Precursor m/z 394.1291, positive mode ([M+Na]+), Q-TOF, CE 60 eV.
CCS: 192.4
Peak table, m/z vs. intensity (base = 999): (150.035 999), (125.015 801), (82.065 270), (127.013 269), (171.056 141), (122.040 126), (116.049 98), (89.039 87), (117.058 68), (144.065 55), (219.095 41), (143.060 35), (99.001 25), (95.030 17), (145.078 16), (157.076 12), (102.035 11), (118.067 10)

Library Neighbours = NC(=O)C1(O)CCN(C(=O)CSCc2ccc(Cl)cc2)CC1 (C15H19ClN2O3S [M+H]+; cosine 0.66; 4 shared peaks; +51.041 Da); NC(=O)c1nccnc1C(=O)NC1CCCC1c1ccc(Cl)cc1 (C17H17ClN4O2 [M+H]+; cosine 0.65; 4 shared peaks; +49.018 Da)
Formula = C18H18FN5O3
Smiles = O=C(NC1CC1)c1noc(C2CCCN2Cc2nc3cc(F)ccc3o2)n1
